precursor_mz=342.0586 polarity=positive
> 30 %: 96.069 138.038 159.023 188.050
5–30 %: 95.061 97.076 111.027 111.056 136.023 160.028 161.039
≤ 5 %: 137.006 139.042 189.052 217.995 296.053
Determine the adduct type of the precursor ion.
[M+H]+
Elemental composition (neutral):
C13H15N3O4S2
What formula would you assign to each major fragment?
217.995 C7H8NO3S2+; 188.050 C6H10N3O2S+; 138.038 C7H8NS+; 137.006 C7H5OS+; 136.023 C7H6NS+; 111.027 C6H7S+; 96.069 C5H8N2+; 95.061 C5H7N2+
Identify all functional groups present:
carboxylic acid, sulfonamide, thiophene, pyrazole
Substance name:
5-[(1,5-dimethyl-1H-pyrazol-4-yl)sulfonyl]-4H,5H,6H,7H-thieno[3,2-c]pyridine-4-carboxylic acid
In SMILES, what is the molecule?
Cn1ncc(S(=O)(=O)N2CCc3sccc3C2C(=O)O)c1C
Instrument:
Bruker timsTOF Pro 2
Energy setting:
40 eV
CCS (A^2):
175.4
